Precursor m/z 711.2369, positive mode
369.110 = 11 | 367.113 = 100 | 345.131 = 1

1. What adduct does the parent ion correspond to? [2M+Na]+
2. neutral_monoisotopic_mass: 344.1228
3. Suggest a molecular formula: C15H24N2O3S2
4. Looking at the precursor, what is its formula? C30H48N4NaO6S4+
5. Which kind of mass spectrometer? Bruker timsTOF Pro 2
6. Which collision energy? 20 eV
7. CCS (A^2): 261.4
